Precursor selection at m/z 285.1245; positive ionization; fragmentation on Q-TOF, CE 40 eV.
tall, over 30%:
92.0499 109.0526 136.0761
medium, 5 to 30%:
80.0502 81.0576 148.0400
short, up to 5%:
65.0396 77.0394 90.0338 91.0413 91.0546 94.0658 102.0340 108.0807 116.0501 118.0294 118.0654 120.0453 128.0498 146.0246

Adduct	[M+H]+
Formula	C16H16N2O3
Precursor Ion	C16H17N2O3+
Smiles	COc1cc(C#N)ccc1OCCn1cccc(C)c1=O
